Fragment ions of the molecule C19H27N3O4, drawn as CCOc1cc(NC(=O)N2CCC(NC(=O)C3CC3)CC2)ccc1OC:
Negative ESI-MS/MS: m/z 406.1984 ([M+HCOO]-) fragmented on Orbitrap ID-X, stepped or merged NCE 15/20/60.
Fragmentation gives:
M/Z | 41.9981 | 44.9977 | 84.0450 | 110.0606 | 149.0112 | 165.1027 | 167.1184 | 316.1298 | 360.1925
rel_int | 2 | 36 | 25 | 4 | 3 | 6 | 71 | 3 | 100
